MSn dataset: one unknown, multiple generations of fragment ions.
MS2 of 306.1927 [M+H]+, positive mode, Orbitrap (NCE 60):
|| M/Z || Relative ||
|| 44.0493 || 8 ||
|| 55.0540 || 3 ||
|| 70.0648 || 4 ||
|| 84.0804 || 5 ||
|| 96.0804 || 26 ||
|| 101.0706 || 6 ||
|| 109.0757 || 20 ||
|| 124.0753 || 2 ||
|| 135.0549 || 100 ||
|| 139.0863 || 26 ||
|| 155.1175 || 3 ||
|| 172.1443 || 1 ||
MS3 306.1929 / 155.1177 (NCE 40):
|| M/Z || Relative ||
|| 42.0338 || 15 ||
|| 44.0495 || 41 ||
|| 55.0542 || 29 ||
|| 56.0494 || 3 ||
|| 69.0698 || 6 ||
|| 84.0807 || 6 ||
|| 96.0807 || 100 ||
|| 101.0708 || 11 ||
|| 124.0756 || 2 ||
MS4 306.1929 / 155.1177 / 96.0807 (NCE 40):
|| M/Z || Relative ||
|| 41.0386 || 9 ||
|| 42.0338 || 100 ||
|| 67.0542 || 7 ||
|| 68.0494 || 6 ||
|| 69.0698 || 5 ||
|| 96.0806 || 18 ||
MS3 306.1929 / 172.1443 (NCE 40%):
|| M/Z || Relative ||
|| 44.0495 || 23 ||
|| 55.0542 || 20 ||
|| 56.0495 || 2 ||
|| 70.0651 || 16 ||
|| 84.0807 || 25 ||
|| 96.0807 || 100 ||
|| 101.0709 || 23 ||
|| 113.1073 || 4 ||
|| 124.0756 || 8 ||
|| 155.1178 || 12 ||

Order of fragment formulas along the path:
C15H24N5O2+, minus C7H9N3O gives C8H15N2O+, minus C2H5NO gives C6H10N+
C15H24N5O2+, minus C7H6N2O gives C8H18N3O+
FORMULA: C15H23N5O2
SMILES: CNC(=O)CN1CCC(NC(=O)Nc2ccnc(C)c2)CC1
